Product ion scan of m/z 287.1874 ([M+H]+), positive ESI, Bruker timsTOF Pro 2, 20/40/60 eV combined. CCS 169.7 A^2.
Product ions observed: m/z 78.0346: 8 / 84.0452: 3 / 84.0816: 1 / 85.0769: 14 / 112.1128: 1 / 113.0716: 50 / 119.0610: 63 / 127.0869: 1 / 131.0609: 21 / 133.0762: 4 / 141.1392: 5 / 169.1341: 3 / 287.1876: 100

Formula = C16H22N4O
Groups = lactam, tertiary amine, pyridine, piperazine, imidazole
Smiles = CC(C)CC1C(=O)NCCN1Cc1cnc2ccccn12
